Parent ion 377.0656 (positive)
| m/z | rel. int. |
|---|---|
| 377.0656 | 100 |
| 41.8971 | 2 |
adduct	[M+H]+
formula	C21H12O7
rdbe	16
instrument	Orbitrap ID-X
collision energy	NCE 20
